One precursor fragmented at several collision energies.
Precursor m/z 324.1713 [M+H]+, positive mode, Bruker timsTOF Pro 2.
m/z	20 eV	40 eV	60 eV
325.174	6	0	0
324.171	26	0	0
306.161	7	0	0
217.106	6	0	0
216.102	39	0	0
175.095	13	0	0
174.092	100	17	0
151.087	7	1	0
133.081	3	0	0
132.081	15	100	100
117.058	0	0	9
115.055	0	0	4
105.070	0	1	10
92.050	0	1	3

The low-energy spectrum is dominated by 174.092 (C11H12NO+), the high-energy spectrum by 132.081 (C9H10N+).
- Note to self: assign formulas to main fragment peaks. 216.102 C13H14NO2+; 174.092 C11H12NO+; 132.081 C9H10N+; 105.070 C8H9+
- Elemental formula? C19H21N3O2
- Output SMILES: CC(=O)N1CCc2ccccc2C1CC(=O)NCc1ccccn1
